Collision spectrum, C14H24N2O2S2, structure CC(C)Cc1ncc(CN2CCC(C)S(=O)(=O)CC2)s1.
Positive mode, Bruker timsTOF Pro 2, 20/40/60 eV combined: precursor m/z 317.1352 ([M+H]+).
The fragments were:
HIGH (30-100%): [112.023 142.069 154.070 176.075 317.136]
MID (5-30%): [98.007 99.015]
LOW (0-5%): [96.082 100.022 110.097 121.033]
